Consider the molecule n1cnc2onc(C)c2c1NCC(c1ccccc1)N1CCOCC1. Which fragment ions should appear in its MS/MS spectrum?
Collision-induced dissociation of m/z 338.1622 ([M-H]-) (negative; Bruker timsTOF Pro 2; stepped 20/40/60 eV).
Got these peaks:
Large (>30%): 161.0471 [C7H5N4O-], 338.1624 [C18H20N5O2-]
Medium (5-30%): 94.0401 [C4H4N3-], 106.0409 [C5H4N3-], 149.0471 [C6H5N4O-], 311.1541 [C17H19N4O2-]
Small (<5%): 147.0310 [C6H3N4O-], 162.0435, 251.0962 [C14H11N4O-]
